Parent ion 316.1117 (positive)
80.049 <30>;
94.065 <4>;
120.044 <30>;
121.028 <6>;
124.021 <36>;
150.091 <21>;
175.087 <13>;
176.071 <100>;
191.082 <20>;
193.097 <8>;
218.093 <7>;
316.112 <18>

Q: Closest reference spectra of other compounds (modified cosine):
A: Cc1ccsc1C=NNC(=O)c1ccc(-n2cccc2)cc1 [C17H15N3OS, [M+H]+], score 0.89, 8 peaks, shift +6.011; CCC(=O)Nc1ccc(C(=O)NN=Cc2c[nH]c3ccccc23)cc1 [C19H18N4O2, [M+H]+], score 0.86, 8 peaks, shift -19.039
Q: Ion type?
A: [M+H]+
Q: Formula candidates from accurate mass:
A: C16H17N3O2S (+0.9 ppm), C14H19FNO4P (+2.7 ppm), C13H15F6NO (-4.3 ppm); 24 CHNOPSFCl formulas within 5 ppm
Q: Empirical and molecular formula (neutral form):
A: C16H17N3O2S
Q: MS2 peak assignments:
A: 176.071 C10H10NO2+; 124.021 C6H6NS+; 120.044 C7H6NO+
Q: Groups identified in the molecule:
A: amide; benzene ring; thiophene
Q: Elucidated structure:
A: CCC(=O)Nc1ccc(C(=O)NN=Cc2sccc2C)cc1
Q: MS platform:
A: Orbitrap ID-X
Q: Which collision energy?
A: NCE 30%
